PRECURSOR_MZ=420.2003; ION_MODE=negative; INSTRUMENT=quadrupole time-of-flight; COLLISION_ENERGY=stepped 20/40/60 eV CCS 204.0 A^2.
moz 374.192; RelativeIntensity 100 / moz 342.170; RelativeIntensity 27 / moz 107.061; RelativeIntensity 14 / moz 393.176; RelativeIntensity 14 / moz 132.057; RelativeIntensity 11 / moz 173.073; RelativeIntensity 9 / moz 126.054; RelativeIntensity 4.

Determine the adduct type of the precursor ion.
[M+HCOO]-
Formulas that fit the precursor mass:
C25H29NS (+0.1 ppm), C17H25N7O3 (+0.6 ppm), C22H27F2NO2 (+3.0 ppm), C16H29F4NO4 (-3.1 ppm); 51 CHNOPSFCl formulas within 10 ppm
Give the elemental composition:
C17H25N7O3
Groups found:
amide; methoxy; pyrrolidine; pyrimidine
Give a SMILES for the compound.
COCCn1cc(C(=O)NCC2CC(OC)CN2c2cc(C)ncn2)nn1
